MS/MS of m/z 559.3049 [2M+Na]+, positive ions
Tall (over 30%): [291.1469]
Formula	C17H20N2O
Instrument	Bruker timsTOF Pro 2
Collision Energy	stepped 20/40/60 eV
Ccs	245.2
